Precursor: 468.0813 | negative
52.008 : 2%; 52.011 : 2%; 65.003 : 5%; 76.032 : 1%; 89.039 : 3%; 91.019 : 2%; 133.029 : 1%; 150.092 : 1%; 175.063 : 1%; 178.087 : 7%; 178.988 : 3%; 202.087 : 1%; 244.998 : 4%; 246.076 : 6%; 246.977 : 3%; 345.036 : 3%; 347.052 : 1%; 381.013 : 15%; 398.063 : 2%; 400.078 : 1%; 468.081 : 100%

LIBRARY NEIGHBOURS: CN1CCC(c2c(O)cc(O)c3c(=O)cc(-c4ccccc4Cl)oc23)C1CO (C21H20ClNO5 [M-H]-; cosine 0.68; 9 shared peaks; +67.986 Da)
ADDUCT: [M-H]-
NEUTRAL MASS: 469.0904
FORMULA: C22H19ClF3NO5
RDBE: 12
CLASS: Phenylpropanoids and polyketides > Flavonoids > Flavones
NAME: Voruciclib
SMILES: FC(F)(F)c1ccc(-c2cc(=O)c3c(O)cc(O)c(C4CCN(C)C4CO)c3o2)c(Cl)c1
INSTRUMENT: Orbitrap ID-X, MSn scans merged into one pseudo-MS2
COLLISION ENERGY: stepped or merged NCE 20/40/60
